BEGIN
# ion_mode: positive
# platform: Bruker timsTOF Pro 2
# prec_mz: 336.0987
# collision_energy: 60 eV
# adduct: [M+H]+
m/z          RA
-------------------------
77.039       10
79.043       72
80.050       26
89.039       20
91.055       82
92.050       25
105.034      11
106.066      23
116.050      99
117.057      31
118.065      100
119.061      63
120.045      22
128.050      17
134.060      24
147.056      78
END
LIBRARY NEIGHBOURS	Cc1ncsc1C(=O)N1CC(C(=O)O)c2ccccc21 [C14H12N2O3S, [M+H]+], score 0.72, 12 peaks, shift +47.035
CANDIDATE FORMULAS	C18H13N3O4 (+2.4 ppm), C12H21ClF3NO2S (-5.8 ppm), C19H14FN3S (+6.5 ppm), C11H10FN9O3 (+7.0 ppm); 79 CHNOPSFCl formulas within 10 ppm
FORMULA	C18H13N3O4
SMILES	O=C(O)C1CN(C(=O)c2cc(-c3ccncc3)on2)c2ccccc21
NAME	1-[5-(pyridin-4-yl)-1,2-oxazole-3-carbonyl]-2,3-dihydro-1H-indole-3-carboxylic acid
